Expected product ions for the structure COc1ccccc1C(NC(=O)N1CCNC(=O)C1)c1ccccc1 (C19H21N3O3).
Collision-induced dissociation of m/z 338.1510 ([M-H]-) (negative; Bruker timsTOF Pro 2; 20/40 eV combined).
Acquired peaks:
{"ions": [[99.057, 0.58, "C4H7N2O-"], [102.037, 0.39, "C7H4N-"], [105.034, 0.05, "C7H5O-"], [118.030, 0.05], [206.059, 0.09, "C14H8NO-"], [206.075, 0.02], [224.068, 0.03], [238.088, 0.42, "C15H12NO2-"], [338.153, 1.00, "C19H20N3O3-"]]}
CCS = 185.1
